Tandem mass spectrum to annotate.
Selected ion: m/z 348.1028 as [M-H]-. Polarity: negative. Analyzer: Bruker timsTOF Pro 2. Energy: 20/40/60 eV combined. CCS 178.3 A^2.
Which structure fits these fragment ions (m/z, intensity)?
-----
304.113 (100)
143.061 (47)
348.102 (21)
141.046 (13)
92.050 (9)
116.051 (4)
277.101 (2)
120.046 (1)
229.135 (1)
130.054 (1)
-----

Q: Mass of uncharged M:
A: 349.1096
Q: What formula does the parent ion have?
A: C16H18N3O4S-
Q: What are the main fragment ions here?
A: 304.113 C15H18N3O2S-, 143.061 C9H7N2-, 141.046 C9H5N2-, 92.050 C6H6N-
Q: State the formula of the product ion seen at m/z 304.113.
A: C15H18N3O2S-
Q: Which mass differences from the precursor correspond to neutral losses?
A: CO2 (carbon dioxide) to 304.113
Q: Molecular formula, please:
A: C16H19N3O4S
Q: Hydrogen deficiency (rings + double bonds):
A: 9
Q: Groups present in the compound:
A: carboxylic acid; sulfonamide; benzene ring; piperidine; pyrazole
Q: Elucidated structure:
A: O=C(O)CC1CCCCN1S(=O)(=O)c1cnn(-c2ccccc2)c1
